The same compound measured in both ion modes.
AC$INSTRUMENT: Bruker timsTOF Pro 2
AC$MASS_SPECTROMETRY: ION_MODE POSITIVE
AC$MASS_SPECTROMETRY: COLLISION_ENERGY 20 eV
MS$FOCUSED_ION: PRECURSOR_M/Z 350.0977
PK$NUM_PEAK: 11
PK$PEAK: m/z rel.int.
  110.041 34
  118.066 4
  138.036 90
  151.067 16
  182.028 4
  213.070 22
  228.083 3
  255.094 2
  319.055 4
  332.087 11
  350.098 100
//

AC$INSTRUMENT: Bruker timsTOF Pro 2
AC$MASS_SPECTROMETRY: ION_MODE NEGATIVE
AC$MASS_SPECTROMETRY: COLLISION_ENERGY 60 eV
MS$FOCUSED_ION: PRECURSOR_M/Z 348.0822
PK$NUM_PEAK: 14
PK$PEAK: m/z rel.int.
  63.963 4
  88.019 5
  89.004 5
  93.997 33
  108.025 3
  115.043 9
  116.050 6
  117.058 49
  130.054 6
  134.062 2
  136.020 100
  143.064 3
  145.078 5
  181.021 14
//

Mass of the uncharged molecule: 349.0904 from 350.0977 as [M+H]+; 349.0895 from 348.0822 as [M-H]-.
1. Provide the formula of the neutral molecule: C16H16FN3O3S
2. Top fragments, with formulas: from the [M-H]- precursor, 136.020 C7H3FNO-; 117.058 C8H7N-; 116.050 C8H6N-; 115.043 C8H5N-; 93.997 CH4NO2S-
3. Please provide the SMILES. CNS(=O)(=O)c1ccc2c(c1)N(C(=O)Cc1ncccc1F)CC2
